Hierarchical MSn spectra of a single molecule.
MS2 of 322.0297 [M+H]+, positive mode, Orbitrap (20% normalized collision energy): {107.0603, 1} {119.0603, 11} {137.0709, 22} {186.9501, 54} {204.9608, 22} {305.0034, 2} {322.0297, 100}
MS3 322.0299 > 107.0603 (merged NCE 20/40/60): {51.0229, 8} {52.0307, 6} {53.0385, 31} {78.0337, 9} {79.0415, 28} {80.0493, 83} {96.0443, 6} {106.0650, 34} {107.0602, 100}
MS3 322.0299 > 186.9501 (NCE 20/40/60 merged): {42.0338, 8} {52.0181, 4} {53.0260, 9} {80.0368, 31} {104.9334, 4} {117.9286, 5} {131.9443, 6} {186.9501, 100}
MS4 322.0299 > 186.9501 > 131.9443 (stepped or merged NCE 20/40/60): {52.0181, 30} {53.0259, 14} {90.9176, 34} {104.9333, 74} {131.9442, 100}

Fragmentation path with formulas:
C12H13BrN5O+ -(C6H6BrN3O)-> C6H7N2+
C12H13BrN5O+ -(C7H9N3)-> C5H4BrN2O+ -(C2HNO)-> C3H3BrN+
1. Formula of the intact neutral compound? C12H12BrN5O
2. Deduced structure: CC(=NNC(=O)c1nn(C)cc1Br)c1ccncc1
